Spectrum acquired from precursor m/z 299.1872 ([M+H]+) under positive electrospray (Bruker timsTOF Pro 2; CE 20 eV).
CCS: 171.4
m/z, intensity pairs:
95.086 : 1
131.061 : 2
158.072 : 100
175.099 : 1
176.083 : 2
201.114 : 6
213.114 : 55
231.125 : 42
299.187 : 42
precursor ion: C17H23N4O+
formula: C17H22N4O
smiles: O1CCC(NCc2ccnn2-c2ccccn2)CC1C1CC1
